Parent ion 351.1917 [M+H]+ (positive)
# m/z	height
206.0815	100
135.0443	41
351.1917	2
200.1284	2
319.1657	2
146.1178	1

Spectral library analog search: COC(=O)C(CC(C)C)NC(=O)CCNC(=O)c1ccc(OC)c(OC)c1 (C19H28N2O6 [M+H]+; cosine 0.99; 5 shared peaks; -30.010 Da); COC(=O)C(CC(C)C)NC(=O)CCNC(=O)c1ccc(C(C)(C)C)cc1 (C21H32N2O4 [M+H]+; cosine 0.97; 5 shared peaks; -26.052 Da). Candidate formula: C18H26N2O5. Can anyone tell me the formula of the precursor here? C18H27N2O5+. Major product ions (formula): 206.0815 C11H12NO3+; 135.0443 C8H7O2+. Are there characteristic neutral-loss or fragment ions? 135.0443 = methylenedioxybenzyl or methoxybenzoyl. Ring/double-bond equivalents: 7. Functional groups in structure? ester, amide, methoxy, benzene ring. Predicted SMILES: COC(=O)C(CC(C)C)NC(=O)CCNC(=O)c1ccc(OC)cc1. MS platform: Orbitrap ID-X. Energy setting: NCE 20.
